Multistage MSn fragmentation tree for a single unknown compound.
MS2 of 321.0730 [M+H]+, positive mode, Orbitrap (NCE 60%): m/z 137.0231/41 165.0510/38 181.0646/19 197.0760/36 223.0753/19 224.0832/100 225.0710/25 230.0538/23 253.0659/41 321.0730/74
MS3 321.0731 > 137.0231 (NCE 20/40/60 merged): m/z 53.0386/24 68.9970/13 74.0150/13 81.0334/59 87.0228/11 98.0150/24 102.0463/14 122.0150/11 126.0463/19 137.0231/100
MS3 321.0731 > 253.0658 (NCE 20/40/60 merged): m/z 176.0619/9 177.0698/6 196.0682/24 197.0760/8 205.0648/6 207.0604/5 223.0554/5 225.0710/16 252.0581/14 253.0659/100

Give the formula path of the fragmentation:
C17H12F3O3+ -(CH2F2O)-> C16H10FO2+
formula	C17H11F3O3
smiles	Cc1ccccc1-c1c(C(F)(F)F)oc2cc(O)ccc2c1=O
